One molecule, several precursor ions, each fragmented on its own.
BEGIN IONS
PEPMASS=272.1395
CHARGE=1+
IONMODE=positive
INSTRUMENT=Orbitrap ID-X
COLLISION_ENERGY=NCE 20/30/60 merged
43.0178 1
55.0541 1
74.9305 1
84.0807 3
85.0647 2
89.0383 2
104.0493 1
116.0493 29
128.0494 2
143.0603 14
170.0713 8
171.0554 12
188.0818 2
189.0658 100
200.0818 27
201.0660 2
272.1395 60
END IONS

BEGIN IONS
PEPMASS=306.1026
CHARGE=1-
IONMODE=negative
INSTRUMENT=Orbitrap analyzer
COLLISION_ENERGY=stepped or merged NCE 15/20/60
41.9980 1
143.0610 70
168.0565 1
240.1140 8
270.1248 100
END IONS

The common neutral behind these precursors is 271.1322 from 272.1395 as [M+H]+; 271.1332 from 306.1026 as [M+Cl]-.
formula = C15H17N3O2
fragments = from the [M+H]+ precursor, 200.0818 C11H10N3O+; 171.0554 C10H7N2O+; 170.0713 C10H8N3+; 143.0603 C9H7N2+; 84.0807 C5H10N+
smiles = CC1(CNC(=O)c2cnc(-c3ccccc3)[nH]2)COC1
name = N-[(3-methyloxetan-3-yl)methyl]-2-phenyl-1H-imidazole-4-carboxamide
